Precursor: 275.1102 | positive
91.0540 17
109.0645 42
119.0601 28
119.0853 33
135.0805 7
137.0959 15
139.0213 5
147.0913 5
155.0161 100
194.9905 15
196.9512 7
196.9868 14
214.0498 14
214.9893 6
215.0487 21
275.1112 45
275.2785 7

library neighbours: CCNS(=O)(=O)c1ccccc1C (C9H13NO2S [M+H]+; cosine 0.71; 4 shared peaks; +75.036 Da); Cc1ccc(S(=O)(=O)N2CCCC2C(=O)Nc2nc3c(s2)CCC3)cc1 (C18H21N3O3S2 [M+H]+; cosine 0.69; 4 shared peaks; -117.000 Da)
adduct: [M+H]+
candidate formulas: C16H18O2S (+0.6 ppm), C8H14N6O5 (+1.3 ppm), C6H16F2N6O2S (+2.1 ppm), C11H21F3S2 (-2.8 ppm); 14 CHNOPSFCl formulas within 5 ppm
formula: C16H18O2S
precursor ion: C16H19O2S+
fragments: 155.0161 C7H7O2S+; 139.0213 C7H7OS+; 119.0853 C9H11+; 91.0540 C7H7+
rdbe: 8
class: Toluenes
smiles: O=S(=O)(c1ccc(C)cc1)c1c(C)cc(C)cc1C
instrument: Orbitrap ID-X
collision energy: NCE 20%
